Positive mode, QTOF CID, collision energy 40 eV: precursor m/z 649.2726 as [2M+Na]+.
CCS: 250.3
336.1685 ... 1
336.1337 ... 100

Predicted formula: C17H19N3O3
